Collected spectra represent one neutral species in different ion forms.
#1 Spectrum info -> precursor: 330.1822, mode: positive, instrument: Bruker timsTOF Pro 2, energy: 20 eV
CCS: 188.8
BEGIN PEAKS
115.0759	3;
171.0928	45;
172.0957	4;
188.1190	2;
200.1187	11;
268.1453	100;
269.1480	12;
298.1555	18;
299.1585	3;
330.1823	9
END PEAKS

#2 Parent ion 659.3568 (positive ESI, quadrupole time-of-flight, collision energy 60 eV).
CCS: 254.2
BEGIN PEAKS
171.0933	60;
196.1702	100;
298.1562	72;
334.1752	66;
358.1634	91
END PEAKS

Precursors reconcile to 329.1749 from 330.1822 as [M+H]+; 329.1748 from 659.3568 as [2M+H]+.
1. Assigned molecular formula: C18H23N3O3
2. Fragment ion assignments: from the [2M+H]+ precursor, 298.1562 C17H20N3O2+; 171.0933 C11H11N2+
3. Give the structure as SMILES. COC1(C(=O)NCc2cccc(-c3cnn(C)c3)c2)CCOCC1
